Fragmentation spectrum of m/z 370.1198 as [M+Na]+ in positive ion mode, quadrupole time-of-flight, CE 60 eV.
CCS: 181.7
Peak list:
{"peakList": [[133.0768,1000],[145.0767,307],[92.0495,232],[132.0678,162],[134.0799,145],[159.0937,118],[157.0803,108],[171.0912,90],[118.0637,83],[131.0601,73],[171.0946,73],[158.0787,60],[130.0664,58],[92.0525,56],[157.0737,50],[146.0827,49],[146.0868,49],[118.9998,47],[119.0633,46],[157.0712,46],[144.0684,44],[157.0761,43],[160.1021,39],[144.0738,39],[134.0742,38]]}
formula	C17H21N3O3S
smiles	Cc1noc(C)c1S(=O)(=O)N1CCN(CC2CC2)c2ccccc21
